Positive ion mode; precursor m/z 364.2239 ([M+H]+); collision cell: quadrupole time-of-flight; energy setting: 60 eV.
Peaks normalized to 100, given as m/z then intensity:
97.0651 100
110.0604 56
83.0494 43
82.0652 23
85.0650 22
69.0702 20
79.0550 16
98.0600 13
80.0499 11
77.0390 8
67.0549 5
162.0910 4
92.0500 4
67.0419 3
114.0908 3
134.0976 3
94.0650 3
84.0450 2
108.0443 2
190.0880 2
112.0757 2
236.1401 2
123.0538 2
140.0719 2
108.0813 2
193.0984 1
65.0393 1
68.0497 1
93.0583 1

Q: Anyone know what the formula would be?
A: C19H29N3O4
Q: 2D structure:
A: COC1(c2nc(C3CCOCC3)no2)CCN(C(=O)C2CC2(C)C)CC1
